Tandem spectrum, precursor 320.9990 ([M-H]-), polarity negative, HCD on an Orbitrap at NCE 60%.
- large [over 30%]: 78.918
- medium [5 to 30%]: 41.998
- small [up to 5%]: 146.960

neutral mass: 322.0065
formula: C12H11BrN4O2
fragments: 78.918 Br-; 41.998 CNO-
rdbe: 9
smiles: O=C(NC1CN(c2cnccn2)C1)c1ccc(Br)o1
